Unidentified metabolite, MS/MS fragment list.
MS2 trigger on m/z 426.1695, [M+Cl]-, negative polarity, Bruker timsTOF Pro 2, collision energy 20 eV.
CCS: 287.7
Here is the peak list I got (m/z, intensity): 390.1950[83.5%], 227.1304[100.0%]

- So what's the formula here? C22H25N5O2
- Best-matching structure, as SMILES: O=C(NCc1cccc(CO)c1)N1CCCC(c2n[nH]c(-c3ccccc3)n2)C1
